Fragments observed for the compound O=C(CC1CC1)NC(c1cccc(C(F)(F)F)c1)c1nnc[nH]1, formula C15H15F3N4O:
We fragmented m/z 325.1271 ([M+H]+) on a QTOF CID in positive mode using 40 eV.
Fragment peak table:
strong (>30%): 206.0532 226.0594 [C10H7F3N3+]
medium (5-30%): 174.0539 [C8H7F3N+] 199.0485
weak (<5%): 151.0361 157.0644
CCS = 174.2
